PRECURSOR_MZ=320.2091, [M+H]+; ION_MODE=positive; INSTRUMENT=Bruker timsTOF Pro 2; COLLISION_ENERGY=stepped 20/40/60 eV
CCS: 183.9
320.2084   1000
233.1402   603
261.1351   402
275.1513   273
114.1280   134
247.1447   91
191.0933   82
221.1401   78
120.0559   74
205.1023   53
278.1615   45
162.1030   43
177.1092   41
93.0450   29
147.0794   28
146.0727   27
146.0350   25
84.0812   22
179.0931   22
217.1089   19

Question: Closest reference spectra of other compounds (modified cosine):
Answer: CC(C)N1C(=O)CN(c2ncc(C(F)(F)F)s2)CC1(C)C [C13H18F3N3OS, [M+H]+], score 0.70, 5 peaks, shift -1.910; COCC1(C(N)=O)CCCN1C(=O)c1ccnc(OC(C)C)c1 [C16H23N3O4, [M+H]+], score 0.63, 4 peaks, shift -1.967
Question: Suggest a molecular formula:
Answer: C16H25N5O2
Question: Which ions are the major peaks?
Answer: 275.1513 C14H19N4O2+, 261.1351 C13H17N4O2+, 233.1402 C12H17N4O+, 191.0933 C9H11N4O+, 114.1280 C7H16N+
Question: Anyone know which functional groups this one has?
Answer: amide; lactam; piperazine
Question: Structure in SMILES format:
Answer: C1N(c2ccc(C(=O)NCC)nn2)CC(=O)N(C(C)C)C1(C)C
